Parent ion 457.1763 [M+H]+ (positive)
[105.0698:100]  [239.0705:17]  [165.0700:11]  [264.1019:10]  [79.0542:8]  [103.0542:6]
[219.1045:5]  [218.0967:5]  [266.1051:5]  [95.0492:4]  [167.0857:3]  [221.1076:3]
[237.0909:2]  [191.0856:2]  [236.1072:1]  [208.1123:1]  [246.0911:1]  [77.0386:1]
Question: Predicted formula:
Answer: C27H24N2O5
Question: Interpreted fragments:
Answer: 264.1019 C17H14NO2+; 165.0700 C13H9+; 105.0698 C8H9+; 103.0542 C8H7+; 79.0542 C6H7+
Question: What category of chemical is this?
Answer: Biphenyls and derivatives
Question: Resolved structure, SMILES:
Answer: C(C)(OC(=O)Nc1c(C)noc1-c1ccc(-c2ccc(CC(=O)O)cc2)cc1)c1ccccc1
Question: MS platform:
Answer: Orbitrap ID-X
Question: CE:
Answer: NCE 60%
